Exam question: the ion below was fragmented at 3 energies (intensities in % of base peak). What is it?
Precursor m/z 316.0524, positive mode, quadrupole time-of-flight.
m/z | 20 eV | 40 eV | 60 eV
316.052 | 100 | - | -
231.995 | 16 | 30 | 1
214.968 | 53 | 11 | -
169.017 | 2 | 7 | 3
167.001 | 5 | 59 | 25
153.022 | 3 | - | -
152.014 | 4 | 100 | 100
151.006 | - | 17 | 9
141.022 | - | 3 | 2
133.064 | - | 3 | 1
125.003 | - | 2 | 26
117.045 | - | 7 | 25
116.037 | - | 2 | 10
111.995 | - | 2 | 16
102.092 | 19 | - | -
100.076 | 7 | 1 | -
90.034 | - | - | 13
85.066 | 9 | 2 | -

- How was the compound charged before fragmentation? [M+H]+
- Major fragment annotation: 231.995 C7H7ClN3O2S+, 214.968 C7H4ClN2O2S+, 151.006 C7H4ClN2+, 117.045 C7H5N2+, 102.092 C5H12NO+
- Formula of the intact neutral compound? C12H14ClN3O3S
- SMILES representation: C=CC(COC)NS(=O)(=O)c1c[nH]c2ncc(Cl)cc12
